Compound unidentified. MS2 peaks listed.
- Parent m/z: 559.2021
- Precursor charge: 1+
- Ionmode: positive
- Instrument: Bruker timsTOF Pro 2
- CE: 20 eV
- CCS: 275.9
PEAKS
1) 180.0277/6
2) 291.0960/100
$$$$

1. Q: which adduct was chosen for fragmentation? [2M+Na]+
2. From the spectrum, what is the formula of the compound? C12H16N2O5
3. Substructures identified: carboxylic acid, amide, methoxy, piperidine
4. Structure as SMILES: COCc1cc(C(=O)N2CCCCC2C(=O)O)no1
5. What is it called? (2R)-1-[5-(methoxymethyl)-1,2-oxazole-3-carbonyl]piperidine-2-carboxylic acid
